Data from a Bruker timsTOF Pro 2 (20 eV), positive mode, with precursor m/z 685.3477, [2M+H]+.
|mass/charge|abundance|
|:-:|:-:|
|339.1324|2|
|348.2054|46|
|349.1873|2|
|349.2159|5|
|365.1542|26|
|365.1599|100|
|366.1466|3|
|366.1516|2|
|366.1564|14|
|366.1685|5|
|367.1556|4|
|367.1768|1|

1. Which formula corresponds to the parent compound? C18H22N4O3
